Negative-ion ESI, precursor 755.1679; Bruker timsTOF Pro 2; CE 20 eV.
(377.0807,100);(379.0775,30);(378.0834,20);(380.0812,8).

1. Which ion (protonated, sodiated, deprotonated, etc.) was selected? [2M-H]-
2. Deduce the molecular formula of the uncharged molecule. C20H15ClN4O2
